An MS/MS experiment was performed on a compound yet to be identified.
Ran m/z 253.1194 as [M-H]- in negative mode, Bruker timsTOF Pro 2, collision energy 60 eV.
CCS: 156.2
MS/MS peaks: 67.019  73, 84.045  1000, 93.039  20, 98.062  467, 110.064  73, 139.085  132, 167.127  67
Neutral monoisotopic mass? 254.1267. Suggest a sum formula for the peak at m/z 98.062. C5H8NO-. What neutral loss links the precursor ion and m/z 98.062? C7H9NO3. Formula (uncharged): C12H18N2O4. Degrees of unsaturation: 5. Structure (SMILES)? C1C(C(=O)O)C1C(=O)N1CCCC(NC(C)=O)C1.
